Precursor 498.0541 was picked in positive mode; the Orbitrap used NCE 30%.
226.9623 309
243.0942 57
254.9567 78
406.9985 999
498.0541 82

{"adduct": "[M]+", "formula": "C24H21ClN3OS3+", "smiles": "CCn1c(=Cc2scc[n+]2Cc2ccccc2)sc(=C2Sc3cc(Cl)ccc3N2C)c1=O"}
